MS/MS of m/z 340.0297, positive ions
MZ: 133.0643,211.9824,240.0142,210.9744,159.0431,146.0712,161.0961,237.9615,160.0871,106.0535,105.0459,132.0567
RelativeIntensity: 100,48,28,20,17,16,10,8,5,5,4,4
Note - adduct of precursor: [M+H]+. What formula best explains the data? C13H14BrN3O3. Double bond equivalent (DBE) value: 8. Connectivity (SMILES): CCn1c(NC(=O)CCC(=O)O)nc2ccc(Br)cc21. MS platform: Bruker timsTOF Pro 2. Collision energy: 60 eV. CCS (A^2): 167.8.
